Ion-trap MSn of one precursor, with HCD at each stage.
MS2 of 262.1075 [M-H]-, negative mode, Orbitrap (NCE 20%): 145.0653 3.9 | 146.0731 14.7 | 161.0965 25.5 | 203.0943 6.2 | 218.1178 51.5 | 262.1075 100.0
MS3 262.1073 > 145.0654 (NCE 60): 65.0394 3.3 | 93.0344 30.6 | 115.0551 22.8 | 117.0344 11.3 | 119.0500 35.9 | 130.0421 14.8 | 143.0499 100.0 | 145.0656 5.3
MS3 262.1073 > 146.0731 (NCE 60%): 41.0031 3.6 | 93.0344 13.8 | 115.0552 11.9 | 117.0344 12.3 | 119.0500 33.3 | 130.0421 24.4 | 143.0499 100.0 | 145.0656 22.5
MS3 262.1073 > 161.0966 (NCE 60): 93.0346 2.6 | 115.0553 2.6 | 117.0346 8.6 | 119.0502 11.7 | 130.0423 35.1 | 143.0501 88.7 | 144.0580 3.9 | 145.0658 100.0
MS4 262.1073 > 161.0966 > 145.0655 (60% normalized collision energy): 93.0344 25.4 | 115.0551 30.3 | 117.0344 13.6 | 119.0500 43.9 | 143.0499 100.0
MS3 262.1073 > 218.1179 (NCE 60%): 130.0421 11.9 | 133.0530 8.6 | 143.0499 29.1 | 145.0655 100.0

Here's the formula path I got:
C14H16NO4- -(C4H7NO3)-> C10H9O-
C14H16NO4- -(C4H6NO3)-> C10H10O-
C14H16NO4- -(C3H3NO3)-> C11H13O- -(CH4)-> C10H9O-
C14H16NO4- -(CO2)-> C13H16NO2-
FORMULA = C14H17NO4
SMILES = c1cc(C2C(C(=O)O)CCC(=O)N2C)ccc1OC
